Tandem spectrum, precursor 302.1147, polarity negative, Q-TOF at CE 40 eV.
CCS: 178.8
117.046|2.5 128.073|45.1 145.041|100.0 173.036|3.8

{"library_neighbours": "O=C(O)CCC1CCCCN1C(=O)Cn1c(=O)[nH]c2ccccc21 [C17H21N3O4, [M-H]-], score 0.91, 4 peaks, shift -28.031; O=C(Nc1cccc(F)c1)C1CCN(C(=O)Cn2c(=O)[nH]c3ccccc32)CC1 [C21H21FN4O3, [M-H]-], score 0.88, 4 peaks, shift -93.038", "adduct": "[M-H]-", "neutral_mass": "303.1219", "formula": "C15H17N3O4", "fragments": "173.036 C9H5N2O2-; 145.041 C8H5N2O-; 128.073 C6H10NO2-", "smiles": "O=C(O)C1CCCCN1C(=O)Cn1c(=O)[nH]c2ccccc21"}
